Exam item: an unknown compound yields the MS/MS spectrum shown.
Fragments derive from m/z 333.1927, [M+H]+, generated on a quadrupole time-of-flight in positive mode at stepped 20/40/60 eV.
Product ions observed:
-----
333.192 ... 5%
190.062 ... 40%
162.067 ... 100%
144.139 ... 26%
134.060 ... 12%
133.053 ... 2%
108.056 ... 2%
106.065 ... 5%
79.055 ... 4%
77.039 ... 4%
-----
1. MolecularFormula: C17H24N4O3
2. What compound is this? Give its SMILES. Cc1[nH]c2ccnn2c(=O)c1CC(=O)N1CCOCC1CC(C)C
